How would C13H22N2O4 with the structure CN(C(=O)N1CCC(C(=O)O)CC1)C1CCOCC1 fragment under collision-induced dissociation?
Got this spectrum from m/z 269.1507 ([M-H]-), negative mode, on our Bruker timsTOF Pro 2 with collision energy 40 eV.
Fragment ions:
(269.1502 : 1.00)
(141.1039 : 0.60)
(84.0818 : 0.28)
(139.0864 : 0.27)
(73.0415 : 0.25)
(128.0709 : 0.07)
(126.0927 : 0.07)
(82.0659 : 0.03)
(108.0461 : 0.03)
(124.0753 : 0.02)
(167.1174 : 0.02)
(80.0506 : 0.02)
CCS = 167.2
